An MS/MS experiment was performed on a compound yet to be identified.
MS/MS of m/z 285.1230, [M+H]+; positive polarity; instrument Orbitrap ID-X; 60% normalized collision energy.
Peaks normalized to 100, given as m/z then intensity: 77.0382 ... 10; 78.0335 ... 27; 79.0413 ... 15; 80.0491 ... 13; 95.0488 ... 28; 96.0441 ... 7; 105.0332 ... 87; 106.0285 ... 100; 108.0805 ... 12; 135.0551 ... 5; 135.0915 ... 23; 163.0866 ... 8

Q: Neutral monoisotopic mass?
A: 284.1161
Q: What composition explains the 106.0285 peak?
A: C6H4NO+
Q: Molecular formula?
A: C16H16N2O3
Q: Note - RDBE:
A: 10
Q: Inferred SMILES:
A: O=C(NCCCOC(=O)c1ccccc1)c1ccncc1
